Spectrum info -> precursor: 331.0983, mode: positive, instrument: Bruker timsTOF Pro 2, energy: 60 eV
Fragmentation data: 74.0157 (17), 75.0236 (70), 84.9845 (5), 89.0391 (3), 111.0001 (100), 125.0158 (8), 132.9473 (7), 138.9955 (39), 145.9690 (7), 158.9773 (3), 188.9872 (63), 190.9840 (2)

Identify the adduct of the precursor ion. [M+H]+
What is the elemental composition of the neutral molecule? C15H20Cl2N2O2
Molecular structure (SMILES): O(C)c1cc(Cl)c(CNC2CCN(C(C)=O)CC2)cc1Cl
